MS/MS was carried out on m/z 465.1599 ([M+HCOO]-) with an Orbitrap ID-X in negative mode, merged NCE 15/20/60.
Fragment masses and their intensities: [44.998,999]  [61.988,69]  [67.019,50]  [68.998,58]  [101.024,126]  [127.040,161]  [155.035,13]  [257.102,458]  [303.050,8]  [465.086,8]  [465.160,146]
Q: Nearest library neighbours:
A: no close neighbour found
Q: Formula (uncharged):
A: C18H28O11
Q: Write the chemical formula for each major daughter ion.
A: 257.102 C12H17O6-, 127.040 C6H7O3-, 101.024 C4H5O3-, 68.998 C3HO2-, 44.998 CHO2-
Q: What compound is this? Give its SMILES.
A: COC(=O)C1=COC(OC2OC(CO)C(O)C(O)C2O)C2C(C)OC(OC)CC12
